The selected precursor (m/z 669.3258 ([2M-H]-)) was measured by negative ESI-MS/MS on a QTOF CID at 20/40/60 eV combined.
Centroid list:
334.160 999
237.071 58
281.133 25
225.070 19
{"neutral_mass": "335.1667", "formula": "C17H25N3O2S", "smiles": "CCNS(=O)(=O)c1ccc2c(c1)N(CC(C)(C)CCC#N)CC2"}
